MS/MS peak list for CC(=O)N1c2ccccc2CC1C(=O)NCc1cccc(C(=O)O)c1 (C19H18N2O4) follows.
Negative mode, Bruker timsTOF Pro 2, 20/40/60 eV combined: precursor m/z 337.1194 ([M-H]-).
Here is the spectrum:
Ion m/z	116.0504	144.0447	251.1186	295.1087	337.1192
Abundance	53	12	40	100	37
ion	C8H6N-	C9H6NO-	C16H15N2O-	C17H15N2O3-	C19H17N2O4-
CCS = 201.6
